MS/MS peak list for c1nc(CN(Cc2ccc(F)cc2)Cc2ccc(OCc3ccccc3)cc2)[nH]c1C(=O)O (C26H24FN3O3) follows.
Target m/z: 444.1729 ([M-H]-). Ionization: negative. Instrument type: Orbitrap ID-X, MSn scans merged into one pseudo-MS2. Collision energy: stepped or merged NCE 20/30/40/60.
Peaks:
80.038 43; 93.034 21; 118.030 62; 120.045 61; 124.028 23; 189.055 25; 200.082 10; 202.078 23; 228.082 59; 244.072 11; 290.129 8; 334.068 9; 376.078 34; 400.181 11; 444.171 100
